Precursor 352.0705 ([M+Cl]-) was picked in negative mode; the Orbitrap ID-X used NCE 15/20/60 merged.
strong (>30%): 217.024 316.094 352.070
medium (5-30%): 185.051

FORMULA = C16H16FN3OS
FRAGMENTS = 316.094 C16H15FN3OS-, 217.024 C11H6FN2S-
GROUPS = amide, benzene ring, imidazole, thiazole, aryl fluoride
SMILES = CC(C)(C)NC(=O)c1csc2nc(-c3ccc(F)cc3)cn12
